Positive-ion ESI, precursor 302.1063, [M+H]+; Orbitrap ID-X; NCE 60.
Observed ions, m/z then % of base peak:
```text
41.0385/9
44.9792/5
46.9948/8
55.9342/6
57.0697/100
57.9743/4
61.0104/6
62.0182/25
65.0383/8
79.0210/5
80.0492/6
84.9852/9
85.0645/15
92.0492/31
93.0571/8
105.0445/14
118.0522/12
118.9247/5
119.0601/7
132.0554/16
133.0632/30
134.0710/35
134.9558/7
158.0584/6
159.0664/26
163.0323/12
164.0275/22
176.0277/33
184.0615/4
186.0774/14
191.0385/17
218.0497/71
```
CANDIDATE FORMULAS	C11H13F2N5O3 (+1.3 ppm), C14H15N5OS (-2.3 ppm), C8H20ClN5O3S (+4.9 ppm); 17 CHNOPSFCl formulas within 5 ppm
FORMULA	C14H15N5OS
FRAGMENTS	218.0497 C9H8N5S+; 92.0492 C6H6N+; 85.0645 C5H9O+; 57.0697 C4H9+; 41.0385 C3H5+
SMILES	CC(C)CC(=O)Nc1cccc(-c2nn3cnnc3s2)c1
